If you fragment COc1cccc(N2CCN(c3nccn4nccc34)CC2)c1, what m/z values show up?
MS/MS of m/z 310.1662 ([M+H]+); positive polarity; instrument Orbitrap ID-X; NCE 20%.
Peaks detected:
m=161.0821;h=100
m=176.1070;h=8
m=187.0978;h=6
m=310.1662;h=94
